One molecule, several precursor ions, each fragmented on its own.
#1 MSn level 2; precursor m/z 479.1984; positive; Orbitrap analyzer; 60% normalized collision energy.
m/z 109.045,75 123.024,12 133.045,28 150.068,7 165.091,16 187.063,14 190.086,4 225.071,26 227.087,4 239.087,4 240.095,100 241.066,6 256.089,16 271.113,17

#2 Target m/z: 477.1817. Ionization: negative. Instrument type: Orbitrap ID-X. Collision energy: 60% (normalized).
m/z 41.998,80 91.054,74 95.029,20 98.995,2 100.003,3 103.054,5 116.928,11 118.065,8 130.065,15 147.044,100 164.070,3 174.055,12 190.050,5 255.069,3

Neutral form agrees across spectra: 478.1911 from 479.1984 as [M+H]+; 478.1890 from 477.1817 as [M-H]-.
1. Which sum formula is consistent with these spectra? C27H27FN2O5
2. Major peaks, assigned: from the [M+H]+ precursor, 271.113 C17H16FO2+; 240.095 C16H13FO+; 225.071 C15H10FO+; 133.045 C9H6F+; 109.045 C7H6F+
3. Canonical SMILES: O(C)c1cc2c(cc1OC)CCN(C(=O)NC(Cc1ccccc1)C(=O)O)C2c1ccc(F)cc1
